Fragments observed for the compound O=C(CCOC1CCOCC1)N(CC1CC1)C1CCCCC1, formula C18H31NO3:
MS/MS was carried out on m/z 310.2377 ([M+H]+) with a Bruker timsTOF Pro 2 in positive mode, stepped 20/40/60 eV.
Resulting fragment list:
72.081 (2, C4H10N+), 102.056 (5), 126.092 (9, C7H12NO+), 144.103 (14, C7H14NO2+), 154.124 (5, C9H16NO+), 154.160 (10, C10H20N+), 156.103 (9, C8H14NO2+), 172.135 (9, C9H18NO2+), 184.134 (7, C10H18NO2+), 208.171 (22, C13H22NO+), 226.181 (33, C13H24NO2+), 228.161 (12, C12H22NO3+), 238.181 (39, C14H24NO2+), 256.192 (14, C14H26NO3+), 310.238 (100, C18H32NO3+)
CCS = 183.2
